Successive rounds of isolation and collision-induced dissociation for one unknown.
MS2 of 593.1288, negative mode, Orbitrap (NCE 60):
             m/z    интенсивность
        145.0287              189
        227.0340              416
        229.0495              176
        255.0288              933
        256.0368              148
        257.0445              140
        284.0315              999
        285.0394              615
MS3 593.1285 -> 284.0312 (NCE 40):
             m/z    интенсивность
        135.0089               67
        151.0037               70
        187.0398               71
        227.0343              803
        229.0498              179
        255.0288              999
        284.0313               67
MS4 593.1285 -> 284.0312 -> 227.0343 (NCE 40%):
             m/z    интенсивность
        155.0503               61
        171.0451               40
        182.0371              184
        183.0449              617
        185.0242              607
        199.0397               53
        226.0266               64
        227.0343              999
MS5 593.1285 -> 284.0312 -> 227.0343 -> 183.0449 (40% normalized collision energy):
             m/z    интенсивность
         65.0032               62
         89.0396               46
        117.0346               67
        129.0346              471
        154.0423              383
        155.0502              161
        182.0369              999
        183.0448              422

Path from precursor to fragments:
C30H25O13- -(C15H17O7)-> C15H8O6- -(C2HO2)-> C13H7O4- -(CO2)-> C12H7O2-
Question: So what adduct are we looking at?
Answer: [M-H]-
Question: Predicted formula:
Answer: C30H26O13
Question: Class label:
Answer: Flavonoid glycosides
Question: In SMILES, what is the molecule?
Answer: O=C(C=Cc1ccc(O)cc1)OCC1OC(Oc2c(-c3ccc(O)cc3)oc3cc(O)cc(O)c3c2=O)C(O)C(O)C1O
Question: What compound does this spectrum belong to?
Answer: Tiliroside
